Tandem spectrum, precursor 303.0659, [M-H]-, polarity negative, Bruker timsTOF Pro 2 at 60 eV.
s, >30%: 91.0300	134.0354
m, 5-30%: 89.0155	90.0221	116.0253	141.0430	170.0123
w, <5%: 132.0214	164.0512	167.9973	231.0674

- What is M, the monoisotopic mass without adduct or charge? 304.0727
- Formula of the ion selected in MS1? C14H12ClN4O2-
- What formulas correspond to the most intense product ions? 231.0674 C14H7N4-, 170.0123 C6H5ClN3O-, 167.9973 C6H3ClN3O-, 134.0354 C6H4N3O-, 116.0253 C6H2N3-, 91.0300 C5H3N2-, 90.0221 C5H2N2-
- formula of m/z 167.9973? C6H3ClN3O-
- Precursor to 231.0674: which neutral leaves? ClH5O2
- What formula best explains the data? C14H13ClN4O2
- Ring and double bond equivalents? 10
- List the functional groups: amide, aniline nitrogen, benzene ring, pyridine, aryl chloride
- Propose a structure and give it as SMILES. c1cc(CNc2ncc(C(N)=O)cc2Cl)cc(C(N)=O)c1
